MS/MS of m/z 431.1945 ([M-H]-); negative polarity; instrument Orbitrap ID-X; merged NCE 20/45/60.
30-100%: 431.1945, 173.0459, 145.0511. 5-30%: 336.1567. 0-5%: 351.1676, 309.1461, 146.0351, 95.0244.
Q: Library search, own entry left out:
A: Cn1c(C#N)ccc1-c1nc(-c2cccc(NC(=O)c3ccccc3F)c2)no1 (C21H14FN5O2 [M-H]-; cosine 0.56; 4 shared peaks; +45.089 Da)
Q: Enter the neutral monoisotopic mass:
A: 432.2022
Q: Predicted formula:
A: C22H24N8O2
Q: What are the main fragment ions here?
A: 336.1567 C17H18N7O-
Q: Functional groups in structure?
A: amide; pyridine; piperazine; furan
Q: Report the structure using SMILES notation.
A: o1cccc1CNc1ccc2nnc(CCC(=O)N3CCN(c4ccccn4)CC3)n2n1
